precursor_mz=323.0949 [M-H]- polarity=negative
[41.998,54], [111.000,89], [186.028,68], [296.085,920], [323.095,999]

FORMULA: C19H17ClN2O
DIAGNOSTIC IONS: 41.998 = cyanate
NAME: 4-chloro-N-[4-(1-cyanocyclopentyl)phenyl]benzamide
SMILES: N#CC1(c2ccc(NC(=O)c3ccc(Cl)cc3)cc2)CCCC1
INSTRUMENT: Orbitrap ID-X
COLLISION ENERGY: stepped or merged NCE 20/30/60
